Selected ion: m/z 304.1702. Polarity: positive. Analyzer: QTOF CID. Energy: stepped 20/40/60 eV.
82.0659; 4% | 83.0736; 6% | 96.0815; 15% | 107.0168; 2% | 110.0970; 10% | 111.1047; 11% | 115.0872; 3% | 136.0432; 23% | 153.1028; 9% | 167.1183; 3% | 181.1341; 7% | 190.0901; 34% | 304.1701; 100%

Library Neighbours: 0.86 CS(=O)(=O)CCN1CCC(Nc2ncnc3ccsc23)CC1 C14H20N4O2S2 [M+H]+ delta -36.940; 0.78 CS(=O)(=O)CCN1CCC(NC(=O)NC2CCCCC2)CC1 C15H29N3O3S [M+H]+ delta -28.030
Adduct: [M+H]+
Formula: C13H25N3O3S
Fragments: 190.0901 C8H16NO2S+, 136.0432 C4H10NO2S+, 96.0815 C6H10N+
Smiles: CCN1CCN(C2CCN(CCS(C)(=O)=O)CC2)C1=O
